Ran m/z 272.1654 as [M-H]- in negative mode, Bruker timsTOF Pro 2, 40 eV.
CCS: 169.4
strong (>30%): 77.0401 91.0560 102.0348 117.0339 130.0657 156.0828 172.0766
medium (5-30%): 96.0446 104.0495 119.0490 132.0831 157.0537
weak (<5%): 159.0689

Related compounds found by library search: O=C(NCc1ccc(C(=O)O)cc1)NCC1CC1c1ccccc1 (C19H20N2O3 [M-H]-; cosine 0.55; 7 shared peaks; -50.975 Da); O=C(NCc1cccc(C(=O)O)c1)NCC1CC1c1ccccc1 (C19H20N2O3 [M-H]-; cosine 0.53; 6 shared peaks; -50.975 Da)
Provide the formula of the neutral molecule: C17H23NO2
Main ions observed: 172.0766 C11H10NO-; 156.0828 C11H10N-; 132.0831 C9H10N-; 130.0657 C9H8N-; 117.0339 C8H5O-; 102.0348 C7H4N-; 91.0560 C7H7-; 77.0401 C6H5-
Putative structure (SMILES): C1CC1(NC(=O)CC1(O)CCCCC1)c1ccccc1
